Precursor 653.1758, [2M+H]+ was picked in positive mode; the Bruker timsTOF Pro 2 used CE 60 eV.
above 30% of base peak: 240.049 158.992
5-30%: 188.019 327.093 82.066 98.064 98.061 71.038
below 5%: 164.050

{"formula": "C13H15FN4O3S", "fragments": "240.049 C11H11FNO2S+; 98.061 C5H8NO+; 82.066 C5H8N+", "smiles": "O=S(=O)(c1ccccc1F)N1CCC(O)(Cn2ccnn2)C1"}
